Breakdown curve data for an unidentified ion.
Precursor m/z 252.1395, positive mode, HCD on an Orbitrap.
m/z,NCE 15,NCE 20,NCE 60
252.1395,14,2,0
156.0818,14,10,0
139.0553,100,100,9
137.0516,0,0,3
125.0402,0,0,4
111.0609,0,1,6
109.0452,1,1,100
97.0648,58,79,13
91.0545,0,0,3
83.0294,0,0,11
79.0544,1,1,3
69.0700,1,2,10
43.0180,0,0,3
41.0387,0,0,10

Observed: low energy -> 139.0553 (C8H8FO+) base peak; high energy -> 109.0452 (C7H6F+) base peak.
PRECURSOR_TYPE: [M+H]+. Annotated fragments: 156.0818 C8H11FNO+; 139.0553 C8H8FO+; 109.0452 C7H6F+; 97.0648 C6H9O+; 83.0294 C5H4F+; 41.0387 C3H5+. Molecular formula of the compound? C14H18FNO2. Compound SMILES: COc1ccc(F)cc1CNC(=O)C1CC1(C)C.
